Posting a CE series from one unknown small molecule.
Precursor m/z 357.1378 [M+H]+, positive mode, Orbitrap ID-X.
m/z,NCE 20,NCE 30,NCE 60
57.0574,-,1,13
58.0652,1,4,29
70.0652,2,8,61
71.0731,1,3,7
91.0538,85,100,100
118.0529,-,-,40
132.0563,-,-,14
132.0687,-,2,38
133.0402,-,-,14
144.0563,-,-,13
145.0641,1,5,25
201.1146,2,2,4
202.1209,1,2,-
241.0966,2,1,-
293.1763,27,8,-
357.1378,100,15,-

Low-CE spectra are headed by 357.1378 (C18H21N4O2S+); high-CE spectra are headed by 91.0538 (C7H7+).
FORMULA: C18H20N4O2S
SMILES: CN(C1CCN(c2ccc(C#N)nc2)C1)S(=O)(=O)Cc1ccccc1
NAME: N-[1-(6-cyanopyridin-3-yl)pyrrolidin-3-yl]-N-methyl-1-phenylmethanesulfonamide
